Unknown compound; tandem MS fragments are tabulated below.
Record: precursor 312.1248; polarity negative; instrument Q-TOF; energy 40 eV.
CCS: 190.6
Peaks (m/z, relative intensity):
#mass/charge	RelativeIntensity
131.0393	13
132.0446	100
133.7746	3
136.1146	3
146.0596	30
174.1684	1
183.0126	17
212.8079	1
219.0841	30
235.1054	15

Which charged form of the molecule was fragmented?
[M-H]-
Give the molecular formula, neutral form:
C18H19NO4
Tentative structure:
COC(C(=O)NCCc1cccc(C(=O)O)c1)c1ccccc1
